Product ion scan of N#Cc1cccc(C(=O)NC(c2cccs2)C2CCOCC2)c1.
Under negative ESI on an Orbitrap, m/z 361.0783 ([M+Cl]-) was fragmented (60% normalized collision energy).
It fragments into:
41.9982 0.218
82.9959 0.356
102.0348 1.000
240.0368 0.342
